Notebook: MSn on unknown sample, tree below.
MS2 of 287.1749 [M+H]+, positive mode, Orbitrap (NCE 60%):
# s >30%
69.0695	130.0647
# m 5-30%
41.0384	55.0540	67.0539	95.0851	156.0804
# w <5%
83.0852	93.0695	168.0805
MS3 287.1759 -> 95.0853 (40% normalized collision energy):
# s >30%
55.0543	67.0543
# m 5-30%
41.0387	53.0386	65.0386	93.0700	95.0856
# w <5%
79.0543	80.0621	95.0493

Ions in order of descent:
C17H23N2O2+ -(C10H12N2O2)-> C7H11+
Molecular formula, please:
C17H22N2O2
Deduced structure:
CC1(C)CC(NC(=O)Cn2ccc3ccccc32)CCO1
What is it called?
N-(2,2-dimethyltetrahydro-2H-pyran-4-yl)-2-(1H-indol-1-yl)acetamide
